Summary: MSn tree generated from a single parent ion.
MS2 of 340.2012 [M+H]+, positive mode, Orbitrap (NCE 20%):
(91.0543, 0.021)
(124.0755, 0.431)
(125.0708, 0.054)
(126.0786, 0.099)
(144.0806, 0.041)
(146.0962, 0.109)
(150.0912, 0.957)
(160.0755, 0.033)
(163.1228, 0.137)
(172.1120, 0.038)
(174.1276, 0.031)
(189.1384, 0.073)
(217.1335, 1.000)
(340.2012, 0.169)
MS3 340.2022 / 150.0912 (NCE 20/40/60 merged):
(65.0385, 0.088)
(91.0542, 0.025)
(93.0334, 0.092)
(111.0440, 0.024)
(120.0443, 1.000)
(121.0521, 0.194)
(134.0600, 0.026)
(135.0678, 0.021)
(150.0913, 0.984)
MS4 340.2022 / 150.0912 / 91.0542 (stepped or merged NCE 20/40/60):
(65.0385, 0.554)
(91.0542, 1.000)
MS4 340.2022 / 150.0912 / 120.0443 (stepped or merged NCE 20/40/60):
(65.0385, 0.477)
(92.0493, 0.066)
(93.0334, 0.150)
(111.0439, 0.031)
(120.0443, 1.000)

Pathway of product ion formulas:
C20H26N3O2+, minus C11H14N2O gives C9H12NO+, minus C2H5NO gives C7H7+
C20H26N3O2+, minus C11H14N2O gives C9H12NO+, minus C2H6 gives C7H6NO+
- Elemental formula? C20H25N3O2
- Which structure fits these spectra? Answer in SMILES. CCC(Cc1ccccc1)=NNC(=O)C(C)Nc1ccccc1OC
